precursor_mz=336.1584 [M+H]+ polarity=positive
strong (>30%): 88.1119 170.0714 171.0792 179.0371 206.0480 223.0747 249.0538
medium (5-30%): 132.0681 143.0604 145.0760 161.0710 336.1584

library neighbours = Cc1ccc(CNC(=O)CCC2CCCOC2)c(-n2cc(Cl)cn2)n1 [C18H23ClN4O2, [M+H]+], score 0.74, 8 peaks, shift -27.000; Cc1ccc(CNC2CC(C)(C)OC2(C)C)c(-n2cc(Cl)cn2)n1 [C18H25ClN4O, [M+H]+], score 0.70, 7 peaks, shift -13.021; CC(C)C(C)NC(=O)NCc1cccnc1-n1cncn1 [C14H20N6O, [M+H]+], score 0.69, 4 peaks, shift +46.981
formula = C16H22ClN5O
smiles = Cc1ccc(CNC(=O)NCC(C)(C)C)c(-n2cc(Cl)cn2)n1
instrument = Orbitrap ID-X
collision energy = stepped or merged NCE 15/20/30/60
